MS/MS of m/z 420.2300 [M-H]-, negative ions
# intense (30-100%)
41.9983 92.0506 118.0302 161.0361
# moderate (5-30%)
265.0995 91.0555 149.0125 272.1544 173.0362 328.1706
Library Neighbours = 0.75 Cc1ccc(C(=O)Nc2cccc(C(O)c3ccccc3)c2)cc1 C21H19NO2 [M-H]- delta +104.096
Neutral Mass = 421.2365
Candidate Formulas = C13H34F2N7O4P (-1.2 ppm), C25H31N3O3 (+1.7 ppm), C22H35ClF3NO (+3.2 ppm), C19H33F2N3O5 (-3.7 ppm); 36 CHNOPSFCl formulas within 5 ppm
Formula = C25H31N3O3
Fragments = 272.1544 C16H20N2O2-, 265.0995 C16H13N2O2-, 173.0362 C9H5N2O2-, 161.0361 C8H5N2O2-, 118.0302 C7H4NO-, 92.0506 C6H6N-, 91.0555 C7H7-, 41.9983 CNO-
Smiles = O=C(NCCc1ccccc1)c1ccc(NC(=O)N2CCC(C3CCOCC3)C2)cc1
Instrument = Orbitrap ID-X
Collision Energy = NCE 60
